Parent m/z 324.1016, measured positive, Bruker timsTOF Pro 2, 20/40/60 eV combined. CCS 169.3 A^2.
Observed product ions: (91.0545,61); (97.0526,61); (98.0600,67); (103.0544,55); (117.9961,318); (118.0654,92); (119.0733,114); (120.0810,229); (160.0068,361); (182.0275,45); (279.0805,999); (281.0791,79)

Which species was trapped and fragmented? [M+H]+
Ion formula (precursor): C14H18N3O4S+
Substructure-indicative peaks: 120.0810 = phenylalanine immonium; 91.0545 = benzyl/tropylium
Which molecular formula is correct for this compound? C14H17N3O4S
Top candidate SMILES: Cc1noc(C)c1S(=O)(=O)NC(Cc1ccccc1)C(N)=O
